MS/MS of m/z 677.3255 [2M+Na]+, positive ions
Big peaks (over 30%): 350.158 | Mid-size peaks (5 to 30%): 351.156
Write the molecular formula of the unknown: C15H20F3N5. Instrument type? Bruker timsTOF Pro 2. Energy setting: 40 eV. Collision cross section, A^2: 239.3.
